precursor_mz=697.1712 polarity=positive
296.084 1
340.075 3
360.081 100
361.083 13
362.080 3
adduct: [2M+Na]+
neutral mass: 337.0908
formula: C12H17F2N3O4S
instrument: Bruker timsTOF Pro 2
collision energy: stepped 20/40/60 eV
ccs: 248.2
